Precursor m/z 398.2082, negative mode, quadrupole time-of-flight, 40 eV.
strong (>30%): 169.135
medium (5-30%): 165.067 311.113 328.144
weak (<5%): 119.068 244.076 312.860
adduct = [M+HCOO]-
neutral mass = 353.2103
candidate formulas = C21H27N3O2 (-0.9 ppm), C15H32ClN3O4 (+5.3 ppm), C14H32N3O5P (+5.8 ppm), C15H29F2N3O4 (-7.4 ppm); 29 CHNOPSFCl formulas within 10 ppm
formula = C21H27N3O2
precursor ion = C22H28N3O4-
fragments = 169.135 C9H17N2O-, 165.067 C8H9N2O2-
smiles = CC(C)NC(=O)C1CCCN(C(=O)CCc2ccc3ccccc3n2)C1
